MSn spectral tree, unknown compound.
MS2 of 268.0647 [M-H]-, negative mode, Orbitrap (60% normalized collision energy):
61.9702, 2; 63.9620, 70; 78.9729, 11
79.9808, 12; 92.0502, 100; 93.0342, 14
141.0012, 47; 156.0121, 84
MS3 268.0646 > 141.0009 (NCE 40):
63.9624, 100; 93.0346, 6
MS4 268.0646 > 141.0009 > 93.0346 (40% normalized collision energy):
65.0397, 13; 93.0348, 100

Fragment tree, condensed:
C12H14NO4S- -(C6H9NO2)-> C6H5O2S- -(OS)-> C6H5O-
{"formula": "C12H15NO4S", "name": "1-[(phenylsulfonyl)amino]cyclopentanecarboxylic acid", "smiles": "O=C(O)C1(NS(=O)(=O)c2ccccc2)CCCC1"}
